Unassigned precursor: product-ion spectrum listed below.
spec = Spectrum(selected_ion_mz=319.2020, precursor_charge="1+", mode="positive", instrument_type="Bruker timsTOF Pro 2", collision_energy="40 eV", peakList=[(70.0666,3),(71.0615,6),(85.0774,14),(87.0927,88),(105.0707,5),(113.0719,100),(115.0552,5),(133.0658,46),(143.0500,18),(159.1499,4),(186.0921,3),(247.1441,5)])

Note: [M+H]+ assumed; M = 319.2020 - 1.0073 = 318.1947 Da.
A 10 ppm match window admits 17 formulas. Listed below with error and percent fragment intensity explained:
C18H26N2O3 +1.2 ppm, 97%
C12H27N6O2P +4.4 ppm, 76%
C11H23FN8O2 +6.0 ppm, 76%
C14H22N8O +9.6 ppm, 99%
Fragment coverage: C18H26N2O3 equals C14H22N8O. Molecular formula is C18H26N2O3 (+1.2 ppm, RDBE 7).
Proposed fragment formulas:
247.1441 C14H19N2O2+, loss of C4H8O
143.0500 C10H7O+, loss of C8H20N2O2
133.0658 C9H9O+, loss of C9H18N2O2
115.0552 C9H7+, loss of C9H20N2O3
113.0719 C5H9N2O+, loss of C13H18O2
87.0927 C4H11N2+, loss of C14H16O3
85.0774 C4H9N2+, loss of C14H18O3
Product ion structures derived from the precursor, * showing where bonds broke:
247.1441 *N1CCN(C(=O)C2(O)Cc3ccccc3C2)CC1
143.0500 *C(=O)C1(*)Cc2ccccc2C1
133.0658 *C1(O)Cc2ccccc2C1
115.0552 *C1(*)Cc2ccccc2C1
Confirmed: C1CN(C(=O)C2(O)Cc3ccccc3C2)CCN1C(C)(C)CO (C18H26N2O3).
